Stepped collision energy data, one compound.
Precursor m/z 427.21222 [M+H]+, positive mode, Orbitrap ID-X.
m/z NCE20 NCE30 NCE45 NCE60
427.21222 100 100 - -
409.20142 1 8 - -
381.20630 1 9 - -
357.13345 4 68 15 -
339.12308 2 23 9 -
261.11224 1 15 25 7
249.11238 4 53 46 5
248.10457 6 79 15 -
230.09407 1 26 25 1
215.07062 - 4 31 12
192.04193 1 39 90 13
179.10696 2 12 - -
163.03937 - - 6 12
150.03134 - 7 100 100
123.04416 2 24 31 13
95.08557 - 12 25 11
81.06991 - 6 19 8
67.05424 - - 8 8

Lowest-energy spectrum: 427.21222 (C25H31O6+) on top. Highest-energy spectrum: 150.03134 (C8H6O3+) on top.
Fragments: 357.13345 C20H21O6+, 339.12308 C20H19O5+, 249.11238 C14H17O4+, 248.10457 C14H16O4+, 230.09407 C14H14O3+, 215.07062 C13H11O3+, 192.04193 C10H8O4+, 179.10696 C11H15O2+
Formula: C25H30O6
Smiles: CCCCCc1cc2cc(O)cc(Oc3c(O)cc(O)cc3CCCCC)c2c(=O)o1
